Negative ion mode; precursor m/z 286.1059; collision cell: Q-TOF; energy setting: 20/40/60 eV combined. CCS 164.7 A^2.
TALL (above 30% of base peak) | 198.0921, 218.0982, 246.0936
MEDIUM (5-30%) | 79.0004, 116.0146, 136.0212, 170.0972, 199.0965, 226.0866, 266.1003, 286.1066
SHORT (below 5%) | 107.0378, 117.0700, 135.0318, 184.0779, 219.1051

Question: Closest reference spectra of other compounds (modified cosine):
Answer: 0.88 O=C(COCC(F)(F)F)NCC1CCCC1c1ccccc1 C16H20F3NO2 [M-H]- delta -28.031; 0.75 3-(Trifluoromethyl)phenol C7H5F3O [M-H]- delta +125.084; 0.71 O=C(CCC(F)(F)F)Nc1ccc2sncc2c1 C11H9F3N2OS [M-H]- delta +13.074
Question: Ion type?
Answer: [M-H]-
Question: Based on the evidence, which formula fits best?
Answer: C14H16F3NO2
Question: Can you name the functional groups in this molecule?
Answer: amide; benzene ring; trifluoromethyl
Question: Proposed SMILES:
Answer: O=C(COCC(F)(F)F)NC1CC1Cc1ccccc1
